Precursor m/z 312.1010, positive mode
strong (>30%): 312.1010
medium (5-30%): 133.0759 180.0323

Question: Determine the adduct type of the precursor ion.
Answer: [M+H]+
Question: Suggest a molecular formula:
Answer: C16H14ClN5
Question: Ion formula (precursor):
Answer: C16H15ClN5+
Question: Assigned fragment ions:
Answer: 180.0323 C8H7ClN3+, 133.0759 C8H9N2+
Question: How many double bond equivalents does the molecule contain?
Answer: 12
Question: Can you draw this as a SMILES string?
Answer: Clc1ccc2ncnc(N3C4CCC3c3cn[nH]c3C4)c2c1
Question: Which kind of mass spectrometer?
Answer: Orbitrap ID-X
Question: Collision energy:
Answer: NCE 20
